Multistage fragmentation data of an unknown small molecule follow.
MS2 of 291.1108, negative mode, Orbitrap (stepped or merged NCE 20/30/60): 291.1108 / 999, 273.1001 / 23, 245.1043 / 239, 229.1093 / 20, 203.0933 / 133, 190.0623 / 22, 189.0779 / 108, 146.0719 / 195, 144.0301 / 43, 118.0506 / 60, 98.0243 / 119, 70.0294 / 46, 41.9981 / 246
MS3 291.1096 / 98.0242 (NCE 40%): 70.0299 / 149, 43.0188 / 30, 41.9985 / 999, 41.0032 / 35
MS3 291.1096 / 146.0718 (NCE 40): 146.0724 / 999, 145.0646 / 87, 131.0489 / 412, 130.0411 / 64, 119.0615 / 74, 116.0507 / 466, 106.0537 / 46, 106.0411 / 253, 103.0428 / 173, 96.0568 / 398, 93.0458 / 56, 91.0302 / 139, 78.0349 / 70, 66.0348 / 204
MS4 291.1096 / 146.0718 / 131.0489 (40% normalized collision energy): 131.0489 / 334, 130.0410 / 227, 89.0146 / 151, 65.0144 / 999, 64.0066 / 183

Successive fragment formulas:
C13H15N4O4-, minus C9H11N3O2 gives C4H4NO2-
C13H15N4O4-, minus C5H7NO4 gives C8H8N3-, minus CH3 gives C7H5N3-
Fragmented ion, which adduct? [M-H]-. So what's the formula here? C13H16N4O4. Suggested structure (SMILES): Cc1cc2ncc(C(=O)NCC(C)(O)C(=O)O)c(C)n2n1.
